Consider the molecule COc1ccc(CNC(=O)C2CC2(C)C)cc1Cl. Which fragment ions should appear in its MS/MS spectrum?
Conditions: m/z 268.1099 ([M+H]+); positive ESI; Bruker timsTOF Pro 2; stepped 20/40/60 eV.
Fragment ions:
155.027 1.000 / 77.040 0.096 / 105.034 0.080 / 97.066 0.070
